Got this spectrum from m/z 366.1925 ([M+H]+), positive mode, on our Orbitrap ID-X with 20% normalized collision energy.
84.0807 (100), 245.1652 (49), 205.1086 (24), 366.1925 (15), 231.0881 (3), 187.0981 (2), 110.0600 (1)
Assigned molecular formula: C20H23N5O2. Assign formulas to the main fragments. 245.1652 C15H21N2O+, 231.0881 C11H11N4O2+, 205.1086 C10H13N4O+, 84.0807 C5H10N+. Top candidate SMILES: N#Cc1nccnc1OC1CCCN(C(=O)NCCCc2ccccc2)C1.
